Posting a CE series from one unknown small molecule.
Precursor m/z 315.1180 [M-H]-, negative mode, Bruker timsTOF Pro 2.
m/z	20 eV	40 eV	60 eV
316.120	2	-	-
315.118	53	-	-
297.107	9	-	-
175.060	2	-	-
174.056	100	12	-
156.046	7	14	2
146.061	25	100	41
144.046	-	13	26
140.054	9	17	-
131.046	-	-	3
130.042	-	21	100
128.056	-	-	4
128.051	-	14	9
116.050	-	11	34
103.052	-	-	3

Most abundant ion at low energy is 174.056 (C10H8NO2-); at high energy it is 130.042 (C9H6O-).
Q: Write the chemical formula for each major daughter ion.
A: 174.056 C10H8NO2-, 156.046 C10H6NO-, 146.061 C9H8NO-, 144.046 C9H6NO-, 140.054 C7H10NS-, 130.042 C9H6O-, 128.051 C9H6N-, 116.050 C8H6N-
Q: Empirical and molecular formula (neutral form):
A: C17H20N2O2S
Q: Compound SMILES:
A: CC(C)Cc1ncc(C(=O)NC2c3ccccc3CC2O)s1
